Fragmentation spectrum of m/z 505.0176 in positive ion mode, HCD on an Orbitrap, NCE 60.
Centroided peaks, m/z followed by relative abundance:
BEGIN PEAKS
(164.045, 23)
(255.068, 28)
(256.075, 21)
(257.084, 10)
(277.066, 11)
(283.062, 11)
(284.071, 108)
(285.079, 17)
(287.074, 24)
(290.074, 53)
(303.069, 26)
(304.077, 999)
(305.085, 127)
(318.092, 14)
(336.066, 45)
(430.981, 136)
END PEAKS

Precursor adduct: [M+H]+
Molecular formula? C17H15F2IN4O4
Annotate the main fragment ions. 430.981 C14H10F2IN4O2+, 305.085 C14H11F2N4O2+
Structure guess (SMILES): Cn1c(=O)c(F)c(Nc2ccc(I)cc2F)c2c(=O)n(CC(O)CO)cnc21
